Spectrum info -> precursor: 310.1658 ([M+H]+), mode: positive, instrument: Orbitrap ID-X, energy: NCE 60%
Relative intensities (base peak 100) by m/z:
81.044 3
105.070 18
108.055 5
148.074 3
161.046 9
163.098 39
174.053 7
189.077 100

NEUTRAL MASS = 309.1590
PRECURSOR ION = C17H20N5O+
FRAGMENTS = 189.077 C9H9N4O+, 174.053 C8H6N4O+, 163.098 C8H11N4+, 161.046 C7H5N4O+, 105.070 C8H9+
FORMULA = C17H19N5O
RDBE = 11
NAME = 3-{2-ETHYL-[1,2,4]TRIAZOLO[1,5-A]PYRIDIN-8-YL}-1-(2-PHENYLETHYL)UREA
SMILES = CCc1nc2c(NC(=O)NCCc3ccccc3)cccn2n1
